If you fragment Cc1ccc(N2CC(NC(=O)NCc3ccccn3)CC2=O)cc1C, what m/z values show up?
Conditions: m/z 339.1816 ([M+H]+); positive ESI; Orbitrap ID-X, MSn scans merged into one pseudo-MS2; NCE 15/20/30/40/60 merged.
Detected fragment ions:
[65.038,0.30],[92.049,0.11] (C6H6N+),[109.076,1.00] (C6H9N2+),[110.060,0.54],[135.055,0.23] (C7H7N2O+),[145.089,0.03] (C10H11N+),[146.096,0.04] (C10H12N+),[152.082,0.03] (C7H10N3O+),[160.112,0.05] (C11H14N+),[188.107,0.18] (C12H14NO+),[205.134,0.08] (C12H17N2O+),[339.181,0.18] (C19H23N4O2+)
